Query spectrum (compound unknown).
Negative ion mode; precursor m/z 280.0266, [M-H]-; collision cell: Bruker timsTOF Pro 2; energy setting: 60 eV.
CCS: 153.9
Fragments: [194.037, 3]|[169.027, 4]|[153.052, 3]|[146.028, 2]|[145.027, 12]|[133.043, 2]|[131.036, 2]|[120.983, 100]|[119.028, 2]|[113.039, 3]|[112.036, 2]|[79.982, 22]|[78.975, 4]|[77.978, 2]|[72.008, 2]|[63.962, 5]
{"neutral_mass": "281.0333", "fragments": "145.027 C7H4F3-; 120.983 C2H3NO3S-; 63.962 O2S-", "formula": "C10H10F3NO3S", "groups": "amide, benzene ring, trifluoromethyl", "smiles": "NC(=O)CS(=O)(=O)Cc1cccc(C(F)(F)F)c1"}
